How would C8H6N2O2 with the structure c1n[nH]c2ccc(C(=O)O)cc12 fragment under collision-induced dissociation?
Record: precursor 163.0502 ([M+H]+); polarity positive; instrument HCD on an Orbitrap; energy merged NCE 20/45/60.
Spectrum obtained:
Big peaks (30-100%): 65.0383 92.0492 119.0602 [C7H7N2+] 163.0502 [C8H7N2O2+]
Mid-size peaks (5-30%): 90.0335
Small peaks (0-5%): 80.0491 108.0441 145.0393 [C8H5N2O+]
